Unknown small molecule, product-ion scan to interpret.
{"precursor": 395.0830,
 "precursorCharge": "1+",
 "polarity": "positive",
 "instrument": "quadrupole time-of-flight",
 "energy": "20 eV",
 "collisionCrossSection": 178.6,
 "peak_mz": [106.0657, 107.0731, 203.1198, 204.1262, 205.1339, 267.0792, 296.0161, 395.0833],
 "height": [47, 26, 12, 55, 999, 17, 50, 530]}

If [M+H]+ is correct, the neutral compound is 395.0830 - 1.0073 = 394.0757 Da.
Mass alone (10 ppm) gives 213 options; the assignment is C18H19ClN2O4S, error +0.8 ppm, RDBE 10.
Peak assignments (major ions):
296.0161 C13H11ClNO3S+, loss of C5H9NO
205.1339 C12H17N2O+, loss of C6H3ClO3S
204.1262 C12H16N2O+, loss of C6H4ClO3S
106.0657 C7H8N+, loss of C11H12ClNO4S
Assign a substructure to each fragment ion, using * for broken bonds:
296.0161 *Cc1cccc(NS(=O)(=O)c2cccc(Cl)c2O)c1
205.1339 *Nc1cccc(CN2CCCCC2=O)c1
204.1262 *Nc1cccc(CN2CCCCC2=O)c1
106.0657 *Cc1cccc(N*)c1
All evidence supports C18H19ClN2O4S with the connectivity O=C1CCCCN1Cc1cccc(NS(=O)(=O)c2cccc(Cl)c2O)c1.
